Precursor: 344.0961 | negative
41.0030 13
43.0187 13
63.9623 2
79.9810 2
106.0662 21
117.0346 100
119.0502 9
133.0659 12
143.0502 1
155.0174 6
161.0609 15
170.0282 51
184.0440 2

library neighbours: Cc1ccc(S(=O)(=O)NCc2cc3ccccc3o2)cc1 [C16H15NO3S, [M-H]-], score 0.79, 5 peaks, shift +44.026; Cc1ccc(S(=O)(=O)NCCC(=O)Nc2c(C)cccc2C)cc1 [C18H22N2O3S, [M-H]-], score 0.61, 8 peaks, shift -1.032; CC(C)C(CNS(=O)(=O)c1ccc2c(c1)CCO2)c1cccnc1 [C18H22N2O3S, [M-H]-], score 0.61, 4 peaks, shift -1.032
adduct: [M-H]-
formula: C18H19NO4S
rdbe: 10
smiles: Cc1cccc(S(=O)(=O)NCCC(O)c2cc3ccccc3o2)c1
instrument: Orbitrap ID-X
collision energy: 60% (normalized)
